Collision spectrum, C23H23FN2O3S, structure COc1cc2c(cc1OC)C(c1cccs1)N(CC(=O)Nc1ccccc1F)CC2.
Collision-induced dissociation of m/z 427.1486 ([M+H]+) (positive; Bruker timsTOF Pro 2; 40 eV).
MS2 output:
m/z (Th), Int., Annotation
97.012, 100, 
124.057, 52, C7H7FN+
161.085, 9, 
165.092, 8, 
175.077, 54, 
176.078, 70, 
181.077, 9, 
190.087, 33, 
191.095, 54, 
192.102, 37, C11H14NO2+
204.103, 68, 
225.092, 39, 
226.099, 33, 
228.061, 39, 
247.080, 13, 
259.080, 48, 
288.107, 14, 
315.115, 7, C17H16FN2O3+
330.139, 20, 
343.147, 26, 
